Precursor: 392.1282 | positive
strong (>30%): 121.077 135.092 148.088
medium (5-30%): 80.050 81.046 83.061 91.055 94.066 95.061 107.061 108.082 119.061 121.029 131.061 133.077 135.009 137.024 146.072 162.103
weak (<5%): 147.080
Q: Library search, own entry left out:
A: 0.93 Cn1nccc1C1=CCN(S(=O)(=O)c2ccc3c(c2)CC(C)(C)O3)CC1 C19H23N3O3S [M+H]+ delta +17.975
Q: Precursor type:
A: [M+H]+
Q: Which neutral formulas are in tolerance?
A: C9H20F6N5O3P (+0.3 ppm), C17H27FNO2PS2 (+1.1 ppm), C18H21N3O5S (+1.9 ppm), C15H22ClF4NO4 (+9.1 ppm), C27H15F2N (+9.4 ppm); 133 CHNOPSFCl formulas within 10 ppm
Q: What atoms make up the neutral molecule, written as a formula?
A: C18H21N3O5S
Q: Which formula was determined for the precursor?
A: C18H22N3O5S+
Q: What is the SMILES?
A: CCOc1ccc(S(=O)(=O)N2CC=C(c3ccnn3C)CC2)cc1C(=O)O
Q: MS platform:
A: Bruker timsTOF Pro 2
Q: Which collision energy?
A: 60 eV
Q: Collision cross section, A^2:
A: 192.5
